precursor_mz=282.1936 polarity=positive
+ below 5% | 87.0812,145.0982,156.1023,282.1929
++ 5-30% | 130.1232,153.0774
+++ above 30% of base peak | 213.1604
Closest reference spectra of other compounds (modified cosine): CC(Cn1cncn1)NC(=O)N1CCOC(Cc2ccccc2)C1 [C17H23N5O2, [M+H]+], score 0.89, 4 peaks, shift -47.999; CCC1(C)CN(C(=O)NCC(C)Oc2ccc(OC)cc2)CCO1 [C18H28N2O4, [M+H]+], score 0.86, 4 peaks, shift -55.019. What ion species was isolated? [M+H]+. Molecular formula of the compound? C13H23N5O2. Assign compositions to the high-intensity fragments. 213.1604 C11H21N2O2+, 153.0774 C6H9N4O+, 130.1232 C7H16NO+. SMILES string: c1ncnn1CC(C)NC(=O)N1CCOC(C)(CC)C1. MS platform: Bruker timsTOF Pro 2. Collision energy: 20 eV.
